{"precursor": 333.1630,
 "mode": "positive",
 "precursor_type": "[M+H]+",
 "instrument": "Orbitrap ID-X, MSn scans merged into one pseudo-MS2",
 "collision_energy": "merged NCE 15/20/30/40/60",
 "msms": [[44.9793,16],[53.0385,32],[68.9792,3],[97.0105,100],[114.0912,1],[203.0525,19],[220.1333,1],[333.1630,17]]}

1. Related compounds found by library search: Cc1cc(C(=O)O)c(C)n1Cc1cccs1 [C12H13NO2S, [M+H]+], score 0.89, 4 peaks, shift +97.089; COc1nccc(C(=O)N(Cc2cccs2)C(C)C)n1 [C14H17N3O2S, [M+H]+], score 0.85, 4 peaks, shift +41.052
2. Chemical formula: C18H24N2O2S
3. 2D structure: c1csc(COc2ccc(CNCCN3CCOCC3)cc2)c1
